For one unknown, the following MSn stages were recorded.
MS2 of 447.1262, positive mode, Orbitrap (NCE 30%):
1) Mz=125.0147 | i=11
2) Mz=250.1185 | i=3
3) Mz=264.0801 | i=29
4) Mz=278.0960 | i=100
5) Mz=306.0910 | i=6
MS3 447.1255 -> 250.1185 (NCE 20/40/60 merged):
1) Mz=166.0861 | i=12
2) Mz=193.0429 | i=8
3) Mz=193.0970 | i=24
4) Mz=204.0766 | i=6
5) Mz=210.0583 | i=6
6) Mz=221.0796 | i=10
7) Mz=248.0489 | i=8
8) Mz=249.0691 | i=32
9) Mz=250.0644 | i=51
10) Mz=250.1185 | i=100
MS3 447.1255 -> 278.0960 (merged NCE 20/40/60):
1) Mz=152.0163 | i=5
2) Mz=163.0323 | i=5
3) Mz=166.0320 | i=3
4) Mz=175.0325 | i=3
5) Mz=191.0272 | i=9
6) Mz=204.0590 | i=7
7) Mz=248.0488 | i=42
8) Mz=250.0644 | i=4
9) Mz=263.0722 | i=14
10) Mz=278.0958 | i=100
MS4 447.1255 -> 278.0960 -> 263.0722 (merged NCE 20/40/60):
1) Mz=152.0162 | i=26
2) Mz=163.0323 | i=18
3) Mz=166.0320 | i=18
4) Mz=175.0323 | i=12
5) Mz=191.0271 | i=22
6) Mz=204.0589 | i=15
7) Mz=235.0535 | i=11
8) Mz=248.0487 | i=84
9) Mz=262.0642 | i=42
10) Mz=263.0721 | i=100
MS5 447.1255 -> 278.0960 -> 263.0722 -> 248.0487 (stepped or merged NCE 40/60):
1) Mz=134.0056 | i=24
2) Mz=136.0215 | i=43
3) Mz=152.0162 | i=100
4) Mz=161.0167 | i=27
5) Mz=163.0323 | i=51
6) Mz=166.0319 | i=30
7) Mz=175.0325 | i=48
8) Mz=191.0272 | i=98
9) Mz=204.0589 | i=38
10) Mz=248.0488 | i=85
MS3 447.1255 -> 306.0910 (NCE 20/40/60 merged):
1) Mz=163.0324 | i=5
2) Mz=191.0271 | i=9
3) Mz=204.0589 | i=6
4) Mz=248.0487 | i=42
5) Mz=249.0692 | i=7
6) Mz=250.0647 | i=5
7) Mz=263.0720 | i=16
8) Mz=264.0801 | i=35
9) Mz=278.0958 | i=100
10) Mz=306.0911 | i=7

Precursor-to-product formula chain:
C21H24ClN4O3S+ -(C8H8ClNO)-> C13H16N3O2S+ -(CH3)-> C12H13N3O2S+ -(CH3)-> C11H10N3O2S+
C21H24ClN4O3S+ -(C7H8ClN)-> C14H16N3O3S+
Which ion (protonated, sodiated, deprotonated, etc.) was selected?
[M+H]+
Proposed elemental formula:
C21H23ClN4O3S
Resolved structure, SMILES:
CCCc1cnc2c(c1SCC(=O)NCc1ccccc1Cl)c(=O)n(C)c(=O)n2C
